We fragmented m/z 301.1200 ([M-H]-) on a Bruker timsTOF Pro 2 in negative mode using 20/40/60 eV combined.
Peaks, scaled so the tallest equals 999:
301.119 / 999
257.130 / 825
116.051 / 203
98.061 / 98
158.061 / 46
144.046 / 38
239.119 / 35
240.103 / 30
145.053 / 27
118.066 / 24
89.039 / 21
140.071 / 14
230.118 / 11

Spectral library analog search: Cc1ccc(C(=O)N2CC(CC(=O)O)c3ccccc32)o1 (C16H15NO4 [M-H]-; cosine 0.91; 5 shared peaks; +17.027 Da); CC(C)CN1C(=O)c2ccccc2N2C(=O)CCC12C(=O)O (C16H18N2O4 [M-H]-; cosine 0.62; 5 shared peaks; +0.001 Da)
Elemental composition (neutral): C16H18N2O4
What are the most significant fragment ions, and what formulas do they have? 257.130 C15H17N2O2-; 239.119 C15H15N2O-; 158.061 C10H8NO-; 144.046 C9H6NO-; 116.051 C8H6N-; 98.061 C5H8NO-
Neutral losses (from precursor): CO2 (carbon dioxide) to 257.130
Anyone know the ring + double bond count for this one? 9
Top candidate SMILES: O=C(O)c1ccc2c(c1)CN(C(=O)CN1CCCCC1=O)C2
What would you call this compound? 2-[2-(2-oxopiperidin-1-yl)acetyl]-2,3-dihydro-1H-isoindole-5-carboxylic acid
